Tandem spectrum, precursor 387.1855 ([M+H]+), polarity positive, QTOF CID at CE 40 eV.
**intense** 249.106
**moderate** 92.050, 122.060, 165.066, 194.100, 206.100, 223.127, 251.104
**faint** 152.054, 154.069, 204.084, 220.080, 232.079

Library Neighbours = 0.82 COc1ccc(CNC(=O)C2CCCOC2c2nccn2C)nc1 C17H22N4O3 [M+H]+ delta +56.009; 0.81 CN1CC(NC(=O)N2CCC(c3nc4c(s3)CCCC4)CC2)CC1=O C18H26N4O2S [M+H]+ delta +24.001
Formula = C20H26N4O2S
Name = N-[(4-methoxypyridin-3-yl)methyl]-3-(4,5,6,7-tetrahydro-1,3-benzothiazol-2-yl)piperidine-1-carboxamide
Smiles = COc1ccncc1CNC(=O)N1CCCC(c2nc3c(s2)CCCC3)C1
